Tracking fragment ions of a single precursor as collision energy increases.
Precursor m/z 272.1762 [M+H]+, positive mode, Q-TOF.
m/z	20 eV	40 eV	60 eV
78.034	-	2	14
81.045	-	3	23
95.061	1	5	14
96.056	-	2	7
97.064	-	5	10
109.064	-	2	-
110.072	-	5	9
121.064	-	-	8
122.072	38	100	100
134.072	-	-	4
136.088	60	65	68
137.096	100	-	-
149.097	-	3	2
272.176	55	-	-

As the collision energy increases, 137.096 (C9H13O+) gives way to 122.072 (C6H8N3+) as the dominant ion.
Empirical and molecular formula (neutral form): C16H21N3O
Annotated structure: Cc1ccc(C)c(OCc2nnc(C)n2C2CC2)c1C
